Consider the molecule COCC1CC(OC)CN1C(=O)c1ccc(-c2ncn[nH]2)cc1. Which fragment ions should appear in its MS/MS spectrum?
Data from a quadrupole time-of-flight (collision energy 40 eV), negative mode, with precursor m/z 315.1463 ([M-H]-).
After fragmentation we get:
(143.049,100)|(157.065,9)|
(169.052,2)|(171.043,4)|
(199.063,5)|(229.074,16)|
(237.079,7)|(239.094,8)|
(269.105,12)|(283.121,22)|
(315.147,56)
Collision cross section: 184.2
